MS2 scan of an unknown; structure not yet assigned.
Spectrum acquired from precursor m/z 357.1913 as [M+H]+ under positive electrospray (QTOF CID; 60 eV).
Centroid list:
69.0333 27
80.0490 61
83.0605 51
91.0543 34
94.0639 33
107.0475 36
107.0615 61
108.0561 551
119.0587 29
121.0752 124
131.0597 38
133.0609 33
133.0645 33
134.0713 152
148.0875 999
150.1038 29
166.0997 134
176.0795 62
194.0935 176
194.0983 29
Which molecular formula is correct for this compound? C19H24N4O3. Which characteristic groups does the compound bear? carboxylic acid; amide; aniline nitrogen; benzene ring; pyrrolidine; pyrazole. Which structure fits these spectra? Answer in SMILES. CCN(Cc1ccccc1)C(=O)C1CCC(C(=O)O)N1c1cnn(C)c1.
